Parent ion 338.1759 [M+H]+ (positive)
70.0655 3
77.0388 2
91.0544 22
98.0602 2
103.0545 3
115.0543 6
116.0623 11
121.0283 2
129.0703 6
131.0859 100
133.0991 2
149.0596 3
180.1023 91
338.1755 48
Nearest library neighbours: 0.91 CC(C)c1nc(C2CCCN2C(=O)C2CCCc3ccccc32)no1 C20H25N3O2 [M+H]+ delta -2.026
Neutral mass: 337.1678
Possible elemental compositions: C8H22F3N7O4 (+0.3 ppm), C15H29Cl2N3O (-0.4 ppm), C21H23NO3 (+2.5 ppm), C13H28ClN5OS (-5.0 ppm), C16H32ClNS2 (+6.4 ppm); 36 CHNOPSFCl formulas within 10 ppm
Proposed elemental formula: C21H23NO3
Note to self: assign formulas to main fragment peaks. 180.1023 C10H14NO2+, 131.0859 C10H11+, 91.0544 C7H7+
Best-matching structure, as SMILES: CN(CC1COc2ccccc2O1)C(=O)Cc1ccc2c(c1)CCC2
Known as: N-[(2,3-dihydro-1,4-benzodioxin-2-yl)methyl]-2-(2,3-dihydro-1H-inden-5-yl)-N-methylacetamide
MS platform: Bruker timsTOF Pro 2
Collision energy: 20/40/60 eV combined
Collision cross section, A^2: 180.4
